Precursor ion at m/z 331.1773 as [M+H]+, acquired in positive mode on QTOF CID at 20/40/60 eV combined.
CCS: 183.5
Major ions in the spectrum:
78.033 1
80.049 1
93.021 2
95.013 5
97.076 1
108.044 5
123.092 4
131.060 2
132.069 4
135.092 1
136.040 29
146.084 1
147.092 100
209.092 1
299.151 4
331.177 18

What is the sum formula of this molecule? C17H22N4O3. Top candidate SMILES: COc1ccc(C(=O)N2CC(OC)CC2c2nc(C)c(C)[nH]2)cn1. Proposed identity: 5-[(2S,4R)-2-(4,5-dimethyl-1H-imidazol-2-yl)-4-methoxypyrrolidine-1-carbonyl]-2-methoxypyridine.
